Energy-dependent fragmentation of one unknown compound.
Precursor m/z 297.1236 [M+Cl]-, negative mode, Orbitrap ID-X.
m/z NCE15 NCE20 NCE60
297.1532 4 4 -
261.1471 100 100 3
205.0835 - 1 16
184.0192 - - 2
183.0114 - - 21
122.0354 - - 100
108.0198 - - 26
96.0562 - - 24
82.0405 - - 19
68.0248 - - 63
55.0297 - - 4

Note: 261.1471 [C12H17N6O-] is the top peak at low CE, replaced by 122.0354 [C5H4N3O-] once the energy is high.
FRAGMENTS	261.1471 C12H17N6O-; 205.0835 C8H9N6O-; 122.0354 C5H4N3O-; 108.0198 C4H2N3O-; 96.0562 C4H6N3-; 82.0405 C3H4N3-; 68.0248 C2H2N3-
FORMULA	C12H18N6O
SMILES	n1(CC(=O)Nc2cc(C)nn2C(C)(C)C)cncn1
